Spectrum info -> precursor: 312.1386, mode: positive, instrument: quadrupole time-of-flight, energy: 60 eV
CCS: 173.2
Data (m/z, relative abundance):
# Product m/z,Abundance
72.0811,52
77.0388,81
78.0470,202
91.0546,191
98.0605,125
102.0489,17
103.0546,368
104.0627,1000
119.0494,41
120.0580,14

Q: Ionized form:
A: [M+H]+
Q: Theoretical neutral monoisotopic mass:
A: 311.1304
Q: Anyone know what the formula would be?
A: C14H21N3O3S
Q: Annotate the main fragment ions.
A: 119.0494 C8H7O+; 104.0627 C8H8+; 103.0546 C8H7+; 98.0605 C5H8NO+; 91.0546 C7H7+; 78.0470 C6H6+; 77.0388 C6H5+; 72.0811 C4H10N+
Q: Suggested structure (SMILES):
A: CNS(=O)(=O)Cc1ccc(CNC(=O)N2CCCC2)cc1
Q: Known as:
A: N-({4-[(methylsulfamoyl)methyl]phenyl}methyl)pyrrolidine-1-carboxamide
